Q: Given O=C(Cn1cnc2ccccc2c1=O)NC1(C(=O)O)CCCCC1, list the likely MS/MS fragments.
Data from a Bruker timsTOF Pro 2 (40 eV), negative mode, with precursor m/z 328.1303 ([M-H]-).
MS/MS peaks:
<peaks>
132.045;0.07
142.088;1.00
145.041;0.92
158.049;0.05
159.057;0.44
</peaks>
